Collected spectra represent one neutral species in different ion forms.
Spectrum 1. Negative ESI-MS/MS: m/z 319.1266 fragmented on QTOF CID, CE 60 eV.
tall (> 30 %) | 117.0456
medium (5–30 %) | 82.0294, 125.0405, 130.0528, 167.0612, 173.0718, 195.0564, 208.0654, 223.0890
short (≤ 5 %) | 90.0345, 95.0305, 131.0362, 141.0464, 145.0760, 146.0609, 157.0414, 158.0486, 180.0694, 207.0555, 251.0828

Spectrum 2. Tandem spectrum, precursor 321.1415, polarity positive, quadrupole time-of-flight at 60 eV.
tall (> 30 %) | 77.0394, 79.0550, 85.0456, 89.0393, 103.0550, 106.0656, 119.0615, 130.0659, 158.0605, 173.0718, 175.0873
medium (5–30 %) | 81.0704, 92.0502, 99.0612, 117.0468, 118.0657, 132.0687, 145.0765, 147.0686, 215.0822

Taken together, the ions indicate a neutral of 320.1339 from 319.1266 as [M-H]-, 320.1342 from 321.1415 as [M+H]+.
1. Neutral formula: C17H18F2N2O2
2. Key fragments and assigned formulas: from the [M-H]- precursor, 195.0564 C12H7N2O-; 173.0718 C10H9N2O-; 130.0528 C8H6N2-; 125.0405 C7H6FO-; 82.0294 C4H4NO-
3. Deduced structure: c1(-c2nc(C)co2)cccc(NC(=O)CC2CCCC2(F)F)c1
